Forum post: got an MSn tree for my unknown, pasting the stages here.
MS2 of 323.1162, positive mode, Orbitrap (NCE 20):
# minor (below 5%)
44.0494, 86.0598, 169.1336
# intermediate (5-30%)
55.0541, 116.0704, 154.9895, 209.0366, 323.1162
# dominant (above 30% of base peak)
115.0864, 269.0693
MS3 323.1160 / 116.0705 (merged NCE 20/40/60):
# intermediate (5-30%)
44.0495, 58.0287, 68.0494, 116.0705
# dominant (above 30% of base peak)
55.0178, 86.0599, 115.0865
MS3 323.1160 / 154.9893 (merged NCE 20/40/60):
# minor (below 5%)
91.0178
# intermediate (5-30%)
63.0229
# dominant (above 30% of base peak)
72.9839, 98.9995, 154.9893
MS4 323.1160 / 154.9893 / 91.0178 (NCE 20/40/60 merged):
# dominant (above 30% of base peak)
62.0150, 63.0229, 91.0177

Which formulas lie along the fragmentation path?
C16H20ClN2O3+, minus C9H16N2O gives C7H4ClO2+, minus CHClO gives C6H3O+
Adduct	[M+H]+
Formula	C16H19ClN2O3
Smiles	CNC(=O)C1CN(C(=O)c2c(Cl)cccc2OCC2CC2)C1
